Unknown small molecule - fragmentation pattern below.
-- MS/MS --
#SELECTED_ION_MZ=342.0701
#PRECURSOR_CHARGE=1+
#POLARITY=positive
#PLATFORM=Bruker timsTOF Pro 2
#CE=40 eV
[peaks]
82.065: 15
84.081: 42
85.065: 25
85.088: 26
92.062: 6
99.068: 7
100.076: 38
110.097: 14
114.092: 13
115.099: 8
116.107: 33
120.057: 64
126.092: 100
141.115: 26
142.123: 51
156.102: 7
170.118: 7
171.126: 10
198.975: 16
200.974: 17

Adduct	[M+H]+
Fragments	142.123 C8H16NO+; 126.092 C7H12NO+; 120.057 C8H8O+
Formula	C15H20BrNO3
Groups	amide; methoxy; benzene ring; pyrrolidine; aryl bromide
Name	2-(3-bromophenoxy)-1-[3-(methoxymethyl)pyrrolidin-1-yl]propan-1-one
Smiles	COCC1CCN(C(=O)C(C)Oc2cccc(Br)c2)C1
